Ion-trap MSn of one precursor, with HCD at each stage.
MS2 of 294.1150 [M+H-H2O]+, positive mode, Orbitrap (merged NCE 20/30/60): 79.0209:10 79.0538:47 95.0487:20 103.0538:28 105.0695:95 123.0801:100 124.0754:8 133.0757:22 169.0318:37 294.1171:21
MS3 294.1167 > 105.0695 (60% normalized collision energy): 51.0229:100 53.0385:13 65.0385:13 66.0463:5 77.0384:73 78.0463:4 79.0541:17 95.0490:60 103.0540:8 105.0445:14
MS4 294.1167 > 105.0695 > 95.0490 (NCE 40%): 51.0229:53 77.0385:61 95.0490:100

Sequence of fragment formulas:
C15H20NO3S+ -(C7H11NO3S)-> C8H9+
Which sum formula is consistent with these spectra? C15H21NO4S
Proposed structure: O=C(O)CCC1CCCN1S(=O)(=O)c1cc(C)ccc1C
